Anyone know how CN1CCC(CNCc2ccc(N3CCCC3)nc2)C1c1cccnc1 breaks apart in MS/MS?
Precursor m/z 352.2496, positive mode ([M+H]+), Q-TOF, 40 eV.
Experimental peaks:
118.063:11 133.078:7[C8H9N2+] 161.109:100[C10H13N2+]
